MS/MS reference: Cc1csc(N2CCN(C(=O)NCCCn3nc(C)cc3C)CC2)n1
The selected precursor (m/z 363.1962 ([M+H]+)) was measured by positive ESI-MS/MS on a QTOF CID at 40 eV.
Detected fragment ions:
    Peak m/z    Rel. Int.
=========================
    267.1285         0.03
    210.0705         0.08
    184.0912         0.21
    180.1138         1.00
    167.0650         0.03
    141.0484         0.06
    137.1081         0.54
    109.0772         0.08
     97.0771         0.03
Collision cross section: 191.6
